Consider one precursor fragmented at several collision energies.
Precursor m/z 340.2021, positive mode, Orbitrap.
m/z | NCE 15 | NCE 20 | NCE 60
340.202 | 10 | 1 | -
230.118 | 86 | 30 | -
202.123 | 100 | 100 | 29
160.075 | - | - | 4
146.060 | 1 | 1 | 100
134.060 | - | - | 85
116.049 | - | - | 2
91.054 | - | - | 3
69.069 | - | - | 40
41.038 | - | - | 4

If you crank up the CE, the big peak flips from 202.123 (C13H16NO+) to 146.060 (C9H8NO+).
ADDUCT	[M+H]+
FRAGMENTS	230.118 C14H16NO2+; 202.123 C13H16NO+; 146.060 C9H8NO+; 134.060 C8H8NO+; 69.069 C5H9+
FORMULA	C20H25N3O2
NAME	3-methyl-2-(1-oxo-1,3-dihydro-2H-isoindol-2-yl)-N-[2-(1H-pyrrol-1-yl)ethyl]pentanamide
SMILES	CCC(C)C(C(=O)NCCn1cccc1)N1Cc2ccccc2C1=O
